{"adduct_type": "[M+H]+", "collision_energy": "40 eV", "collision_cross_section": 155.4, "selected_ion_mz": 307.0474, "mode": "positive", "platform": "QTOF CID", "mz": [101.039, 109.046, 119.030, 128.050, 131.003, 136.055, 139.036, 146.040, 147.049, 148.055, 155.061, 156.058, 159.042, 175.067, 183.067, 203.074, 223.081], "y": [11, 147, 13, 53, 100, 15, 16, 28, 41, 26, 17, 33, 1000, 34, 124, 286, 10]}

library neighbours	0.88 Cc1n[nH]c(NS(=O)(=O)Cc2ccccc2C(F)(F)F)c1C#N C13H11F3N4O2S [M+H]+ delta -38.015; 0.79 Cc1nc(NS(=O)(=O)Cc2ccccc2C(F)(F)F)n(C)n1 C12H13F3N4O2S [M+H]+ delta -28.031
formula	C10H9F3N4O2S
fragments	159.042 C8H6F3+, 131.003 C2H3N4OS+
smiles	O=S(=O)(Cc1ccccc1C(F)(F)F)Nc1nnc[nH]1
